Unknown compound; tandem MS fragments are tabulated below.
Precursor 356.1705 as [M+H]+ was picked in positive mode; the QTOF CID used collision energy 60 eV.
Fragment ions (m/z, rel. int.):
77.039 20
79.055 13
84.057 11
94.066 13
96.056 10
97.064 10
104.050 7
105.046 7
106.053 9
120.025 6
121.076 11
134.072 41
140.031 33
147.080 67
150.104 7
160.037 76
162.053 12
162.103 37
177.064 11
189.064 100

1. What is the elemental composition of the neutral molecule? C16H20F3N5O
2. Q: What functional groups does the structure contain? alcohol; aniline nitrogen; pyridine; trifluoromethyl
3. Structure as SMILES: Cc1cc(C(F)(F)F)cc(NCC2CC(c3nnc(C)[nH]3)CC2O)n1
